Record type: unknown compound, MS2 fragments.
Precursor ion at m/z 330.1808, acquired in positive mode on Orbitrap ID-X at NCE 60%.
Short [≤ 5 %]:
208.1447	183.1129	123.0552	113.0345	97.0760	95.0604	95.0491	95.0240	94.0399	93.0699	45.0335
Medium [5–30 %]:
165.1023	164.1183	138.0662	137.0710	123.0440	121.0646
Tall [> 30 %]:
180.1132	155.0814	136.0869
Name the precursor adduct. [M+H]+. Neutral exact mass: 329.1739. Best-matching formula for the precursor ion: C18H24N3O3+. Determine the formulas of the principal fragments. 180.1132 C9H14N3O+; 165.1023 C9H13N2O+; 164.1183 C9H14N3+; 137.0710 C7H9N2O+; 136.0869 C7H10N3+. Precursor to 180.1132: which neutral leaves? C9H10O2. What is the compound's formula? C18H23N3O3. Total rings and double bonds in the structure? 9. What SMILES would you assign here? CCn1nc(C(C)C)cc1C(=O)N1CCOc2cc(O)ccc2C1.
